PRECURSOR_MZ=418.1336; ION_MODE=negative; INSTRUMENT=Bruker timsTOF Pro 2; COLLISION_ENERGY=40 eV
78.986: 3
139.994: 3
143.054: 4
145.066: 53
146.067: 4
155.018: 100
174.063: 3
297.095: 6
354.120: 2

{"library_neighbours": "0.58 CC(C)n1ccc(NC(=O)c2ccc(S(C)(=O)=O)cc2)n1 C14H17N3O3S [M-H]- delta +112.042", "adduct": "[M+HCOO]-", "candidate_formulas": "C11H22F6N3O2P (0.0 ppm), C20H23NO4S (+1.7 ppm), C15H21ClF5N3 (+2.6 ppm), C13H24FNO10 (-8.1 ppm), C17H19N5O5 (-8.6 ppm); 89 CHNOPSFCl formulas within 10 ppm", "formula": "C20H23NO4S", "smiles": "CN(Cc1ccc(S(C)(=O)=O)cc1)C(=O)C1(O)CCc2ccccc2C1"}
